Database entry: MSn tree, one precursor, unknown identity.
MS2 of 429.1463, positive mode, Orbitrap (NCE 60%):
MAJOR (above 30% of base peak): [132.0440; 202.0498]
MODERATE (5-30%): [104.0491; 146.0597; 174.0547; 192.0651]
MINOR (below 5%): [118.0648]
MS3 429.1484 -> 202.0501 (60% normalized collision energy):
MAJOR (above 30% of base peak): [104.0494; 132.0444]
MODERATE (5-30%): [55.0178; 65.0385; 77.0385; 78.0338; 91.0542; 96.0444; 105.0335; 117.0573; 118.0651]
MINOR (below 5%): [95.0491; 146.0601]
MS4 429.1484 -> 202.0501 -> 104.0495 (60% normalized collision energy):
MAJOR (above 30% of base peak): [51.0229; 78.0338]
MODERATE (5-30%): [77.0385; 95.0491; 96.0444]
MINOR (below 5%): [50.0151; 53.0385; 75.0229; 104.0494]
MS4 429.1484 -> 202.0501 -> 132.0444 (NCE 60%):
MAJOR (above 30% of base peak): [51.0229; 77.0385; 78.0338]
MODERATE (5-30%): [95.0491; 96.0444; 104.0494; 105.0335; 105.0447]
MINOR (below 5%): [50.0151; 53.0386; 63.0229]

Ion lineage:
C22H25N2O5S+ -(C11H17NO2S)-> C11H8NO3+ -(C4H2O3)-> C7H6N+
C22H25N2O5S+ -(C11H17NO2S)-> C11H8NO3+ -(C3H2O2)-> C8H6NO+
{"adduct": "[M+H]+", "formula": "C22H24N2O5S", "smiles": "CCOC(=O)c1c(CC(C)C)csc1NC(=O)c1cccc(N2C(=O)CCC2=O)c1"}
